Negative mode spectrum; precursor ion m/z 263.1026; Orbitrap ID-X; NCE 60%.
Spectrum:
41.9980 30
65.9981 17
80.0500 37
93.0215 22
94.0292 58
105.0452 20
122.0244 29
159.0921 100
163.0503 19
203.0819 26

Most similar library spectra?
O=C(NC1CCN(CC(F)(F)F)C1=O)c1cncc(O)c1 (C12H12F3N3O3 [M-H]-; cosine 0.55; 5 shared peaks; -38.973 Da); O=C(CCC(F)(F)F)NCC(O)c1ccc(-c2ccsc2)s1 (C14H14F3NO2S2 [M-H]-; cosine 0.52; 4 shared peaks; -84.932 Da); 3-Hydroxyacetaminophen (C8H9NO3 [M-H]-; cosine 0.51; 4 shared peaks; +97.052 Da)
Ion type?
[M-H]-
Exact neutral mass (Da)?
264.1110
Candidate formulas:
C14H17FN2S (+0.9 ppm), C11H18F2N2OS (-3.5 ppm), C13H16N2O4 (-4.3 ppm); 9 CHNOPSFCl formulas within 5 ppm
What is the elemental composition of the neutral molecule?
C13H16N2O4
Annotation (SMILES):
COc1ccnc(C(=O)NC(CC2CC2)C(=O)O)c1
